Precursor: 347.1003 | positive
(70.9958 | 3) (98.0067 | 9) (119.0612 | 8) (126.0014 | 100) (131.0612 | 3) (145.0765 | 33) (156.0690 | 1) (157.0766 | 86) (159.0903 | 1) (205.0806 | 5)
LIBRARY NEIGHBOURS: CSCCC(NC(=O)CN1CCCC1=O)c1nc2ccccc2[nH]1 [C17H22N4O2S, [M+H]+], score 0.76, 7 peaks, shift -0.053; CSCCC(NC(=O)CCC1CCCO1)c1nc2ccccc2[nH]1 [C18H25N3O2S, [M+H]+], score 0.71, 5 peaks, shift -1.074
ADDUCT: [M+H]+
CANDIDATE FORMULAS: C14H25Cl2FO2S (-1.8 ppm), C9H20Cl2N6O4 (+2.1 ppm), C16H18N4OS2 (+2.4 ppm), C13H24Cl2O6 (-5.7 ppm); 100 CHNOPSFCl formulas within 10 ppm
FORMULA: C16H18N4OS2
FRAGMENTS: 205.0806 C11H13N2S+, 157.0766 C10H9N2+, 145.0765 C9H9N2+, 131.0612 C8H7N2+, 126.0014 C5H4NOS+, 119.0612 C7H7N2+, 98.0067 C4H4NS+
SMILES: CSCCC(NC(=O)c1scnc1C)c1nc2ccccc2[nH]1
NAME: N-[1-(1H-1,3-benzodiazol-2-yl)-3-(methylsulfanyl)propyl]-4-methyl-1,3-thiazole-5-carboxamide
INSTRUMENT: Bruker timsTOF Pro 2
COLLISION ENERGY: 40 eV
CCS: 184.0
